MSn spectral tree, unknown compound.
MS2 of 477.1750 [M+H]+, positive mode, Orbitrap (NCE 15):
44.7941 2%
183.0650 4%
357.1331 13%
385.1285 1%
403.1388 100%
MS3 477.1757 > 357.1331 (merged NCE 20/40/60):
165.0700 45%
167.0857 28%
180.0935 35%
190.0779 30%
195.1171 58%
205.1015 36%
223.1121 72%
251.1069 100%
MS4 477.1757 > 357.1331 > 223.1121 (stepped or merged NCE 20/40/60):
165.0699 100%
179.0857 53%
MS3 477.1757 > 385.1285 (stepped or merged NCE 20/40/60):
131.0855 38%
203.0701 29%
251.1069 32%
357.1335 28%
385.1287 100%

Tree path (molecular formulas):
C24H29O10+ -(C4H8O4)-> C20H21O6+ -(C4H6O5)-> C16H15O+
C24H29O10+ -(C3H8O3)-> C21H21O7+
FORMULA	C24H28O10
CLASS	Lipids and lipid-like molecules > Prenol lipids > Terpene lactones
SMILES	COC(=O)C1(O)C(OC(C)=O)CCC2C3(CC(c4ccoc4)OC3=O)C(C)=CCC21C(=O)OC
